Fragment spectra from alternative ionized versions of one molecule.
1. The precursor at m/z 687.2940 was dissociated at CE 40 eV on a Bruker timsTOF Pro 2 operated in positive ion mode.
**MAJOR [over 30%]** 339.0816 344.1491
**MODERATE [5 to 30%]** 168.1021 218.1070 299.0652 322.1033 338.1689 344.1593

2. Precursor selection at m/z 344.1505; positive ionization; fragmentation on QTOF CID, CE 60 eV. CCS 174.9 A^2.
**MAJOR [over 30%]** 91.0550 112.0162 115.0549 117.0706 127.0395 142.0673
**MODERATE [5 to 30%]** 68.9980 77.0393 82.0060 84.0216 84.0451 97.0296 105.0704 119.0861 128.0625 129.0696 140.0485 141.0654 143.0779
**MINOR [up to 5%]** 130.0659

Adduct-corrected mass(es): 343.1434 from 687.2940 as [2M+H]+, 343.1432 from 344.1505 as [M+H]+.
Formula	C19H21NO5
Fragments	from the [M+H]+ precursor, 142.0673 C10H8N+; 127.0395 C6H7O3+; 117.0706 C9H9+; 115.0549 C9H7+; 91.0550 C7H7+
Smiles	COc1coc(C(=O)N2CC(c3ccccc3C)OCC2C)cc1=O
